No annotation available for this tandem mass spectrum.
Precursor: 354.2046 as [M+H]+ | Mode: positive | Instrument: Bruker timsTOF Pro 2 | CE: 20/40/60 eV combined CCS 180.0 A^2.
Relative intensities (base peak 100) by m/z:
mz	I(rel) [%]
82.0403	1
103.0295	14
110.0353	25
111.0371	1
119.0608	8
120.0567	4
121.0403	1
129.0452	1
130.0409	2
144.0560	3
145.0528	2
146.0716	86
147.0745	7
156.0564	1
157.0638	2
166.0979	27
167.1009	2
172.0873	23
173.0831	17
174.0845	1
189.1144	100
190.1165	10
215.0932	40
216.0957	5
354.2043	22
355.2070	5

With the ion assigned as [M+H]+, the free molecule has mass 354.2046 - 1.0073 = 353.1973.
The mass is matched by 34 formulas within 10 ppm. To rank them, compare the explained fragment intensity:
C18H23N7O +2.6 ppm, 93%
C20H26F3NO +1.9 ppm, 90%
C15H24FN7O2 -0.6 ppm, 86%
C22H27NO3 -5.0 ppm, 86%
Evidence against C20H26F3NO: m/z 103.0295 is matched only by C6H3N2+ from C18H23N7O.
Given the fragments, C18H23N7O is the most plausible formula (+2.6 ppm; RDBE 11).
My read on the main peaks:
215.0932 C11H11N4O+, loss of C7H13N3
189.1144 C10H13N4+, loss of C8H11N3O
173.0831 C9H9N4+, loss of C9H15N3O
172.0873 C10H10N3+, loss of C8H14N4O
166.0979 C8H12N3O+, loss of C10H12N4
146.0716 C8H8N3+, loss of C10H16N4O
119.0608 C7H7N2+, loss of C11H17N5O
110.0353 C4H4N3O+, loss of C14H20N4
103.0295 C6H3N2+, loss of C12H21N5O
Verdict: CC(C)Cn1cc(NC(=O)N2CCN(c3ccc(C#N)cn3)CC2)cn1 (formula C18H23N7O).
